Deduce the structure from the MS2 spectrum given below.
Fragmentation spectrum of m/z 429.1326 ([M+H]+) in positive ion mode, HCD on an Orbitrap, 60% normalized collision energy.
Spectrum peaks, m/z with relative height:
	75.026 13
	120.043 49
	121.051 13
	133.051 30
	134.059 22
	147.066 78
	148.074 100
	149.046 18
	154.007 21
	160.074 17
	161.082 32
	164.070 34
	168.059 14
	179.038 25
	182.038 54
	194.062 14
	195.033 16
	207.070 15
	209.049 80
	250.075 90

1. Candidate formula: C19H20N6O4S
2. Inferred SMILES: O=C(Cn1nc2c(N3CCSCC3)nccn2c1=O)Nc1ccc2c(c1)OCCO2
